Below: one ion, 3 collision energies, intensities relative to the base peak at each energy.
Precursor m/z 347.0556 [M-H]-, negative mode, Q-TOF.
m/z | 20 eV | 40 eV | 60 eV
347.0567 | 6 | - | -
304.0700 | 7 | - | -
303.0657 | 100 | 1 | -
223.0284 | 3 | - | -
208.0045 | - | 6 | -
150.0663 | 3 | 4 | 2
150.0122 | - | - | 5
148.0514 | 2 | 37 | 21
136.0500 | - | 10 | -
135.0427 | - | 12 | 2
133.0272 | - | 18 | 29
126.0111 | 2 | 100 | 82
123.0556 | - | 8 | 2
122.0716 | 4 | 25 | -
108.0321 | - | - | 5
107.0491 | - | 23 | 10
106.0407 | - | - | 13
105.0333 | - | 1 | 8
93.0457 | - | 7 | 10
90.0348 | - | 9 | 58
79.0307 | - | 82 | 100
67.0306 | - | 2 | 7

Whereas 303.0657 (C14H12ClN4O2-) is the most intense fragment under gentle conditions, 79.0307 (C4H3N2-) prevails under harsh ones.
Molecular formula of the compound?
C15H13ClN4O4
Best-matching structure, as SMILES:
CN(CC(=O)Nc1ccccc1Cl)C(=O)c1cnc(C(=O)O)cn1
